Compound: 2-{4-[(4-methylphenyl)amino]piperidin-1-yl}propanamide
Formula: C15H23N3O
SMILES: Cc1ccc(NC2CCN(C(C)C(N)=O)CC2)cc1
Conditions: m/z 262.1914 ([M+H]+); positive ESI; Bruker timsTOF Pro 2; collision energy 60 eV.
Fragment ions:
TALL (over 30%)	82.066 [C5H8N+]	98.097 [C6H12N+]	110.097 [C7H12N+]
MEDIUM (5 to 30%)	69.070 [C5H9+]	81.071 [C6H9+]	91.055 [C7H7+]	132.082 [C9H10N+]	144.081 [C10H10N+]
Ion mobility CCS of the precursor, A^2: 161.7
